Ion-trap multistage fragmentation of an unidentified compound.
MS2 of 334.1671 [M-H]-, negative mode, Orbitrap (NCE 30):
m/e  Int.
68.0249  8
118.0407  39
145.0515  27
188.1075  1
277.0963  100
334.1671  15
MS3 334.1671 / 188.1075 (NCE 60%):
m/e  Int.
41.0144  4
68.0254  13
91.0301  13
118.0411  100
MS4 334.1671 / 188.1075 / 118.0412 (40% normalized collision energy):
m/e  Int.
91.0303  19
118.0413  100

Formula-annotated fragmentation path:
C19H20N5O-, minus C7H6N4 gives C12H14NO-
{"formula": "C19H21N5O", "smiles": "n1cncn1-c1cc(C(=O)NC(c2ccccc2)C(C)(C)C)ccn1"}
